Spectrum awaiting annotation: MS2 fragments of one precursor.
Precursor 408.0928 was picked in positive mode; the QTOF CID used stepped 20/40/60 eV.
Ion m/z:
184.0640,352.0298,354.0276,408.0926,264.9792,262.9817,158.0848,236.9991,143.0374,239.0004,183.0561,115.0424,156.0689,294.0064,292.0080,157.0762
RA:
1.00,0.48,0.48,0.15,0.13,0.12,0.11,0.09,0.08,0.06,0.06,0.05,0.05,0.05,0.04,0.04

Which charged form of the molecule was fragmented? [M+H]+. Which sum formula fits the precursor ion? C18H23BrN3O3+. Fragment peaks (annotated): 352.0298 C14H15BrN3O3+, 262.9817 C11H8BrN2O+, 184.0640 C11H8N2O+, 183.0561 C11H7N2O+, 158.0848 C10H10N2+. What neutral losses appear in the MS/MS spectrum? C4H8 (butene) to 352.0298. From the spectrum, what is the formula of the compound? C18H22BrN3O3. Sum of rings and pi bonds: 9. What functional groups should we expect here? ester, amide, benzene ring, pyrazole, aryl bromide. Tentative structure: Cc1cc(C(=O)NCCC(=O)OC(C)(C)C)nn1-c1ccc(Br)cc1.
